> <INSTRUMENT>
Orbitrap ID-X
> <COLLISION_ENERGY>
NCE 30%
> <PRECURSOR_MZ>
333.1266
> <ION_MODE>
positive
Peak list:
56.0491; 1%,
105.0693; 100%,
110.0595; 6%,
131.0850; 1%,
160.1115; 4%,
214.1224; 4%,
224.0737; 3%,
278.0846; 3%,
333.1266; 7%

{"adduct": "[M+H]+", "formula": "C17H20N2O3S", "smiles": "Cc1cc(OC2CN(S(=O)(=O)CCc3ccccc3)C2)ccn1"}
